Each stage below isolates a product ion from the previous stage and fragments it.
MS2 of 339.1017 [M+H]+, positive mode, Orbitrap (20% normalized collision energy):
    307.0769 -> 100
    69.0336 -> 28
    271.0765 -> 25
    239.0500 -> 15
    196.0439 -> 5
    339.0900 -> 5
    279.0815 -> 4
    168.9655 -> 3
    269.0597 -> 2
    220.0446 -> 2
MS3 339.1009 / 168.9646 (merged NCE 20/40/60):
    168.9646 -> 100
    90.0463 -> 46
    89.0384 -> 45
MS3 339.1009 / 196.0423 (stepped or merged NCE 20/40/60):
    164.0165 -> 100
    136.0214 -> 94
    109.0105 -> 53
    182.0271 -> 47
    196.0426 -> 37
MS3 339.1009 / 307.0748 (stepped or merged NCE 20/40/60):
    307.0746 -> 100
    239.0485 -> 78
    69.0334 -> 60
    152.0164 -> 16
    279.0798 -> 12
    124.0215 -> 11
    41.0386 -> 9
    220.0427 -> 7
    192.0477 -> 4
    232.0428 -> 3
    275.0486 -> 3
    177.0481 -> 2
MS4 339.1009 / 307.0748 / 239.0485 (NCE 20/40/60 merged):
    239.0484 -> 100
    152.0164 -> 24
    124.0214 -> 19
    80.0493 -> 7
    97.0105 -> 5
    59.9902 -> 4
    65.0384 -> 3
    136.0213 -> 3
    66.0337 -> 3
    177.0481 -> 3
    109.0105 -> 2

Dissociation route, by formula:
C15H19N2O5S+, minus C6H9NO3 gives C9H10NO2S+
C15H19N2O5S+, minus CH4O gives C14H15N2O4S+, minus C4H4O gives C10H11N2O3S+
- Formula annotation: C15H18N2O5S
- Top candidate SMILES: COC(=O)c1c(NC(=O)C2CC2)sc2c1CCN(C(=O)OC)C2
